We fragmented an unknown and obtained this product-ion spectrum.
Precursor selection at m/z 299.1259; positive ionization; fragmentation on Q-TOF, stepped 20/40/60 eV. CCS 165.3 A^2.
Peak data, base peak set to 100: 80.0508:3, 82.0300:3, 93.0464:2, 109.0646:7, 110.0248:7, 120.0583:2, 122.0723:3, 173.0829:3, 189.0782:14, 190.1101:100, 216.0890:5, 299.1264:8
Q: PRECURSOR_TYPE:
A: [M+H]+
Q: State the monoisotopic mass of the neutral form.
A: 298.1178
Q: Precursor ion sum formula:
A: C14H15N6O2+
Q: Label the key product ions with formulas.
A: 216.0890 C10H10N5O+, 190.1101 C9H12N5+, 189.0782 C9H9N4O+, 173.0829 C9H9N4+, 110.0248 C5H4NO2+, 82.0300 C4H4NO+
Q: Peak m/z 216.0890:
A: C10H10N5O+
Q: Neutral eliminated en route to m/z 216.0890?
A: C4H5NO
Q: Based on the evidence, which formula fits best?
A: C14H14N6O2
Q: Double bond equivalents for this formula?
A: 11
Q: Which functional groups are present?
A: amide; pyrazole
Q: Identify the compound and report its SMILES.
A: Cc1ccc(-n2nc(C)cc2NC(=O)Cc2ccon2)nn1
